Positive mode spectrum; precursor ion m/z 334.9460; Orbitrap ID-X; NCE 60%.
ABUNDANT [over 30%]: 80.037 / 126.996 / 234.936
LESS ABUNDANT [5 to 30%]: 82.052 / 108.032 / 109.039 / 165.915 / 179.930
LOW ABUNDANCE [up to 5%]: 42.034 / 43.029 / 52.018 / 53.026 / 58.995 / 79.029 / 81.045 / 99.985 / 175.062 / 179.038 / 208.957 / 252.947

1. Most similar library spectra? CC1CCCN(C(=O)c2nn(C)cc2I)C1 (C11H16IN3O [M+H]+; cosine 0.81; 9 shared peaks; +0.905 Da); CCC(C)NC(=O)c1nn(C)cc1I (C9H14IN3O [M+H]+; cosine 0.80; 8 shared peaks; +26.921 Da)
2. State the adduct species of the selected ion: [M+H]+
3. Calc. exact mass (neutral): 333.9385
4. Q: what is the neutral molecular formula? C8H7IN4OS
5. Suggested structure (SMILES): Cn1ncc(I)c1C(=O)Nc1nccs1
